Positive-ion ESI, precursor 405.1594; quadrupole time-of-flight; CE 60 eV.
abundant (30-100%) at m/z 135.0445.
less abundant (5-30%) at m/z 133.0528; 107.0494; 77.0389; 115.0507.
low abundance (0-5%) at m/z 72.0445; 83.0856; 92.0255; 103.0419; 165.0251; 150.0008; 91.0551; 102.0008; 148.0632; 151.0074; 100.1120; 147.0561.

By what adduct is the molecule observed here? [M+H]+
Monoisotopic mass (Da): 404.1518
What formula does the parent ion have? C19H25N4O4S+
Major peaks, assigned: 115.0507 C4H7N2O2+, 107.0494 C7H7O+, 83.0856 C6H11+, 77.0389 C6H5+, 72.0445 C3H6NO+
Determine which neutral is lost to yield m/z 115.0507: C15H18N2O2S
Molecular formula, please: C19H24N4O4S
Which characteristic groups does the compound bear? amide; imide; methoxy; urea; thioether; benzene ring
Annotation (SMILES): O(C)c1ccc(-c2nnc(SC(C)C(=O)NC(=O)NC3CCCCC3)o2)cc1
